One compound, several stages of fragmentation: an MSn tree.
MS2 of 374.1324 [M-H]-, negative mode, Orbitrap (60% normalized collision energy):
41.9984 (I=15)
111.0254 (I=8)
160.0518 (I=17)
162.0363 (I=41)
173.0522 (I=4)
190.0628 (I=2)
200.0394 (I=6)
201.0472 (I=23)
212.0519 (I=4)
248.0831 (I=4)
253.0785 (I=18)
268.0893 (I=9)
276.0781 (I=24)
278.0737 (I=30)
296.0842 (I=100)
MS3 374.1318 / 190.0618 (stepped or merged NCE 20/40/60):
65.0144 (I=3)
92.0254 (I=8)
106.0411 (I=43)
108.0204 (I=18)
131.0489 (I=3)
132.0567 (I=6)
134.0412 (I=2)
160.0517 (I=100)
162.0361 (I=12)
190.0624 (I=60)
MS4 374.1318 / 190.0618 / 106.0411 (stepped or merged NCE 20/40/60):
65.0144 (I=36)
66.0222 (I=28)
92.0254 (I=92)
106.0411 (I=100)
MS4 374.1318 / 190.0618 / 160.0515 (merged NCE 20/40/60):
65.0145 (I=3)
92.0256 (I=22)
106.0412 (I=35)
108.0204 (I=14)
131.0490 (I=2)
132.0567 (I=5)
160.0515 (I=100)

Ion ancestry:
C19H18F2N3O3-, minus C10H10F2O gives C9H8N3O2-, minus C4H4O2 gives C5H4N3-
C19H18F2N3O3-, minus C10H10F2O gives C9H8N3O2-, minus CH2O gives C8H6N3O-
- Formula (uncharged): C19H19F2N3O3
- Annotation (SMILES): O=C(NCc1nc2c(c(=O)[nH]1)COCC2)C1(c2c(F)cccc2F)CCC1
